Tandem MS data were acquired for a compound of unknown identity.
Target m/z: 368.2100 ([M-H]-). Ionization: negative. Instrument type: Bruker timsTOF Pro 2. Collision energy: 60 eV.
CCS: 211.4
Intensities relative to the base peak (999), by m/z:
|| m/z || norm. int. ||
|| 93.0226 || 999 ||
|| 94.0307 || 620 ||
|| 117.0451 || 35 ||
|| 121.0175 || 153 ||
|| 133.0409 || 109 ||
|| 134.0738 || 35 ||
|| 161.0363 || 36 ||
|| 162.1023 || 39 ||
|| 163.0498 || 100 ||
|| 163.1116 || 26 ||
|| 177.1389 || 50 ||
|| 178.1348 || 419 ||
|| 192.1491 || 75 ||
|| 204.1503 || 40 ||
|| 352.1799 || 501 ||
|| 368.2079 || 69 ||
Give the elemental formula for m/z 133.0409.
C7H5N2O-
Chemical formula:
C20H27N5O2
Tentative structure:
CC(C)c1cc(N2CCN(C(=O)c3ccc(=O)[nH]c3)CC2)nc(C(C)C)n1
